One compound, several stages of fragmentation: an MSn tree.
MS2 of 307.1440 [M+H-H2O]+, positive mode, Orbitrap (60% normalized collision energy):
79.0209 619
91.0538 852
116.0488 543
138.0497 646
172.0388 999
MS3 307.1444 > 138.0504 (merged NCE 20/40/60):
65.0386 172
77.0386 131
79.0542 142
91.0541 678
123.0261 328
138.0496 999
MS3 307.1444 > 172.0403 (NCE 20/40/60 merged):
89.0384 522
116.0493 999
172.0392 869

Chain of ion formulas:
C19H19N2O2+ -(C9H13N)-> C10H6NO2+
Question: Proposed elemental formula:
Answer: C19H20N2O3
Question: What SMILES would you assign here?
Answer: c1cncc(C(=O)CC2(O)C(=O)N(CCCC)c3ccccc32)c1
